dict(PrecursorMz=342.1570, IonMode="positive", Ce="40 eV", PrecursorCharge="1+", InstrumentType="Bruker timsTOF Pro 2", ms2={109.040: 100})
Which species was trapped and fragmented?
[M+H]+
Possible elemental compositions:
C17H19N5O3 (+2.7 ppm), C13H23F3N3O2P (+5.1 ppm), C17H19F4N3 (-5.2 ppm), C13H25ClFN3O4 (-6.0 ppm), C17H22ClF2N3 (+7.9 ppm); 44 CHNOPSFCl formulas within 10 ppm
Identify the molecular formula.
C17H19N5O3
What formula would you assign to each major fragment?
109.040 C5H5N2O+
Q: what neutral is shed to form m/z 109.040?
C12H15N3O2
What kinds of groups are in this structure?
amide, benzene ring, pyrazole
Which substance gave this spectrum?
1-tert-butyl-5-methyl-N-[4-(5-oxo-4,5-dihydro-1,2,4-oxadiazol-3-yl)phenyl]-1H-pyrazole-3-carboxamide
Structure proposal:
Cc1cc(C(=O)Nc2ccc(-c3noc(=O)[nH]3)cc2)nn1C(C)(C)C
